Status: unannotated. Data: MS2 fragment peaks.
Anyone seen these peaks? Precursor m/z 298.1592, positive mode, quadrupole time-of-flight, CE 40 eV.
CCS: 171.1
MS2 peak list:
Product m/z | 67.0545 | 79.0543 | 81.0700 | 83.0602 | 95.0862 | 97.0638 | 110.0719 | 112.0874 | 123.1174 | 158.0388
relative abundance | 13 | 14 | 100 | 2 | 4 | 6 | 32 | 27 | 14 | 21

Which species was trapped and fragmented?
[M+H]+
Formula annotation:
C14H23N3O2S
Contained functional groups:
sulfonamide; pyrazole
Elucidated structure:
CN(c1ccn(C)n1)S(=O)(=O)CC12CCC(CC1)CC2
Annotated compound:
1-{bicyclo[2.2.2]octan-1-yl}-N-methyl-N-(1-methyl-1H-pyrazol-3-yl)methanesulfonamide
